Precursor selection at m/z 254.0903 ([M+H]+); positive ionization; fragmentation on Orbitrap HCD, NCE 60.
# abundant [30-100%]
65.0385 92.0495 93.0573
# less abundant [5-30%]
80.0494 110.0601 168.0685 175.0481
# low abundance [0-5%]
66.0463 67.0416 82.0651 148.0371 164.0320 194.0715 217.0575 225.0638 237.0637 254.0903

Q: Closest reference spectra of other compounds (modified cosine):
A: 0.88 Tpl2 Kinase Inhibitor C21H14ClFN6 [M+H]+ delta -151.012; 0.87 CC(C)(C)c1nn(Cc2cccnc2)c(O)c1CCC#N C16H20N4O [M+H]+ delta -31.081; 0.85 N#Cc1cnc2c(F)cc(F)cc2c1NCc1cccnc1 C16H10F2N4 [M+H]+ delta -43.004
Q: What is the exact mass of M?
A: 253.0827
Q: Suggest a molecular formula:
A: C12H10F3N3
Q: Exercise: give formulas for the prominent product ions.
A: 93.0573 C6H7N+; 92.0495 C6H6N+; 80.0494 C5H6N+
Q: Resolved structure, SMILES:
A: FC(F)(F)c1ccnc(NCc2cccnc2)c1
